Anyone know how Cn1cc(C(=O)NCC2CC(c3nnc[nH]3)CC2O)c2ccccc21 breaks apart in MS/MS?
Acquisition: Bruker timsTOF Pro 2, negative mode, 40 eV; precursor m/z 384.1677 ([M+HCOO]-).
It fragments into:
strong (>30%): 146.0718 [C8H8N3-] 162.0669 [C8H8N3O-] 320.1515 [C18H18N5O-] 338.1622 [C18H20N5O2-]
medium (5-30%): 134.0720 [C7H8N3-] 164.0832 [C8H10N3O-] 173.0718 [C10H9N2O-]
weak (<5%): 132.0570 [C7H6N3-] 189.0784 [C9H9N4O-]
CCS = 189.1
